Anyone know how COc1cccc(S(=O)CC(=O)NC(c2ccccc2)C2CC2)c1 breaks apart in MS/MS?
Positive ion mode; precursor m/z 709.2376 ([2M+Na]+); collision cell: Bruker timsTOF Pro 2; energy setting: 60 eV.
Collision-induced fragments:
mz,intensity,formula
106.0272,111,
120.0431,297,C5H7NNaO+
156.0548,85,C9H9NaO+
182.0583,999,C10H9NNaO+
196.0738,115,C11H11NNaO+
210.0901,636,C12H13NNaO+
366.1141,963,C19H21NNaO3S+
Ion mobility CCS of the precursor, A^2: 262.9
